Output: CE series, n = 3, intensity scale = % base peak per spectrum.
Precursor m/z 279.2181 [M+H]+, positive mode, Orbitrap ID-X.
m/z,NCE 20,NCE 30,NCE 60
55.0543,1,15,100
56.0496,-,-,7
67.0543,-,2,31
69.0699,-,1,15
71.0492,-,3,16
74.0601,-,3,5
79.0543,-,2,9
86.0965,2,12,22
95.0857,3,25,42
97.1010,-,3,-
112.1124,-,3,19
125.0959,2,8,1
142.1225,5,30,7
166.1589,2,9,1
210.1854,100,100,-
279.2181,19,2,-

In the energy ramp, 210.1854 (C13H24NO+) starts as the base peak and 55.0543 (C4H7+) ends as it.
Q: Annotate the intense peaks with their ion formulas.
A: 210.1854 C13H24NO+, 142.1225 C8H16NO+, 112.1124 C7H14N+, 95.0857 C7H11+, 86.0965 C5H12N+, 71.0492 C4H7O+, 69.0699 C5H9+, 67.0543 C5H7+
Q: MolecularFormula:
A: C15H26N4O
Q: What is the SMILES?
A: CC(NC1CCOC2(CCC2)C1)C(C)(C)n1cncn1
